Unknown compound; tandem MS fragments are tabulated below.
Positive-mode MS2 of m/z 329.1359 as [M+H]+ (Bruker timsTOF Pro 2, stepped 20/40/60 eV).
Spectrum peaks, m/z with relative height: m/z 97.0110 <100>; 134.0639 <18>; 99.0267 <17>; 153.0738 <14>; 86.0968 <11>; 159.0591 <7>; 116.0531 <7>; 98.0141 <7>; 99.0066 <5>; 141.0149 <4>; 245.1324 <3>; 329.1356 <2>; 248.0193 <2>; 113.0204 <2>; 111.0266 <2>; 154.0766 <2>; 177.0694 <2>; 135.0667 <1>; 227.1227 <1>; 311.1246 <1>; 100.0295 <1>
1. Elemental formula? C15H24N2O2S2
2. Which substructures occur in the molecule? alcohol, urea, thioether, thiophene
3. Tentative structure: CC(C)CC(NC(=O)NCC1(O)CCSC1)c1cccs1
